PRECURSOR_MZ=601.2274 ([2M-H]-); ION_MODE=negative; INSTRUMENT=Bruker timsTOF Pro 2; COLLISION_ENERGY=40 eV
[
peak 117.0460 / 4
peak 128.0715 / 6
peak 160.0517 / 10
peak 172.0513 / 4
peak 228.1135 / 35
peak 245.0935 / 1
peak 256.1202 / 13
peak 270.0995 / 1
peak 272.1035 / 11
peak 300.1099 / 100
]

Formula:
C14H15N5O3
Major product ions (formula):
300.1099 C14H14N5O3-; 256.1202 C13H14N5O-; 128.0715 C6H10NO2-
Translate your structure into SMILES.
C1(C)(C(=O)O)CCN(C(=O)c2ccc(-n3cnnn3)cc2)C1
